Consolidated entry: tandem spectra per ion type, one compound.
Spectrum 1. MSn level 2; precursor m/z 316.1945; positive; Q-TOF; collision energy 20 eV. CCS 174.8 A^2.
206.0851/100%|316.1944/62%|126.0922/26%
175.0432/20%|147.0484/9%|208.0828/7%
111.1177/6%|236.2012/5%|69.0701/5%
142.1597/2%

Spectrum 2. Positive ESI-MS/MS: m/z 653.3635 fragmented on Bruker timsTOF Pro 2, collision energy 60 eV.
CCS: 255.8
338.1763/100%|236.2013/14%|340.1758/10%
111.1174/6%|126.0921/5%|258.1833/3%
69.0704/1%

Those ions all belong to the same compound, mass 315.1872 from 316.1945 as [M+H]+, 315.1871 from 653.3635 as [2M+Na]+.
1. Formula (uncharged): C16H29NO3S
2. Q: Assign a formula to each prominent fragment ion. from the [2M+Na]+ precursor, 338.1763 C16H29NNaO3S+; 236.2013 C15H26NO+; 126.0921 C7H12NO+; 111.1174 C8H15+
3. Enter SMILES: CN(C(=O)CC1(CS(C)(=O)=O)CC1)C1CCCCCCC1
